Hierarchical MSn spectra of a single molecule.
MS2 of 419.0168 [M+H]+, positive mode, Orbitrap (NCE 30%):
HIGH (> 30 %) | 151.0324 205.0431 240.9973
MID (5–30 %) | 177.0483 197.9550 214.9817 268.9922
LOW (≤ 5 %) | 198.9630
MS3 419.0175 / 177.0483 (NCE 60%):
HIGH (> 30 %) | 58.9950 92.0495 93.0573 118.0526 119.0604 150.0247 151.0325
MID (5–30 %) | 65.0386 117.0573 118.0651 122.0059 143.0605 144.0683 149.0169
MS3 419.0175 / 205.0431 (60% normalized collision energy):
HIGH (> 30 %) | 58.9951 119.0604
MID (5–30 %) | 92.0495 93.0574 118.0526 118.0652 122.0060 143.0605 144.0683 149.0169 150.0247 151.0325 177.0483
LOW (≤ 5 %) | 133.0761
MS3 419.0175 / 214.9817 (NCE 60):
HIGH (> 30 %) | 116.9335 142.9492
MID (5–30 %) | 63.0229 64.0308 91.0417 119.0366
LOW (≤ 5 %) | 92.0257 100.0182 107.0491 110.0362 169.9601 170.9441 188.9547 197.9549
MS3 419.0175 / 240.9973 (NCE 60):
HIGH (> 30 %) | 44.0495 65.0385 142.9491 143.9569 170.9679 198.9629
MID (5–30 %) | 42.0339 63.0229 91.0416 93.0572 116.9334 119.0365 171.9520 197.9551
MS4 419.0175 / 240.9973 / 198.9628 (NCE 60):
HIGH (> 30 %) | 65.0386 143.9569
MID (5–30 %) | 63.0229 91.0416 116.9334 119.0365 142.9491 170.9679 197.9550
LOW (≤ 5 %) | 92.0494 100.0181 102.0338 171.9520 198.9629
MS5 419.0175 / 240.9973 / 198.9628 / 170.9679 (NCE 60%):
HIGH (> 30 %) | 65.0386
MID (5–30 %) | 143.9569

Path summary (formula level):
C17H16BrN4O2S+, minus C8H7BrN2O2 gives C9H9N2S+
C17H16BrN4O2S+, minus C7H7BrN2O gives C10H9N2OS+
C17H16BrN4O2S+, minus C10H8N2OS gives C7H8BrN2O+
C17H16BrN4O2S+, minus C8H6N2OS gives C9H10BrN2O+, minus C2H4N gives C7H6BrNO+, minus CO gives C6H6BrN+
{"formula": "C17H15BrN4O2S", "smiles": "c1(Br)ccc(O)c(C=NNC(=O)C(C)Sc2nc3ccccc3[nH]2)c1", "name": "KH7"}
